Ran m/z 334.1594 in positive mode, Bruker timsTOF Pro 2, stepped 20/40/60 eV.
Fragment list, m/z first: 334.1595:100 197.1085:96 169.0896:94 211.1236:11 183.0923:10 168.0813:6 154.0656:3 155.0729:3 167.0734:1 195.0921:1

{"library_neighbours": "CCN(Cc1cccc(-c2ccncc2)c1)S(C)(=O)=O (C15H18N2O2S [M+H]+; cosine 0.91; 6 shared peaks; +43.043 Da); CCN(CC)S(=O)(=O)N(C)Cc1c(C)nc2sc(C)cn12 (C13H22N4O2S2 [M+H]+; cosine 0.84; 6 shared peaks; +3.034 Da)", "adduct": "[M+H]+", "neutral_mass": "333.1511", "candidate_formulas": "C17H23N3O2S (+3.1 ppm), C14H22ClF2N5 (-3.2 ppm), C16H25ClFNO3 (+4.3 ppm), C13H27Cl2F2N3 (-8.7 ppm); 46 CHNOPSFCl formulas within 10 ppm", "formula": "C17H23N3O2S", "fragments": "211.1236 C14H15N2+; 197.1085 C13H13N2+; 183.0923 C12H11N2+; 169.0896 C12H11N+; 168.0813 C12H10N+; 154.0656 C11H8N+", "groups": "sulfonamide; benzene ring; pyridine", "smiles": "CCN(C)S(=O)(=O)N(CC)Cc1cccc(-c2ccncc2)c1"}
